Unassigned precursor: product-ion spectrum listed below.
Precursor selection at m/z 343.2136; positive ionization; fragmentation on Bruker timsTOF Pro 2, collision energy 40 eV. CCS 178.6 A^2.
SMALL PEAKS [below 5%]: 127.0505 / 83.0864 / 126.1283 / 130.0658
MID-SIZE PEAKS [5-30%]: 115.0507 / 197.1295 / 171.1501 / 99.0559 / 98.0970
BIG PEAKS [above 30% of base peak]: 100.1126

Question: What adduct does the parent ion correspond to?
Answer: [M+H]+
Question: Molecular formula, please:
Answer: C19H26N4O2
Question: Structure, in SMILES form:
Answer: CC(NC(=O)NCCc1cccc(C#N)c1)C(=O)N1CCCCC1C
Question: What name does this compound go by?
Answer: 3-[2-(3-cyanophenyl)ethyl]-1-[1-(2-methylpiperidin-1-yl)-1-oxopropan-2-yl]urea
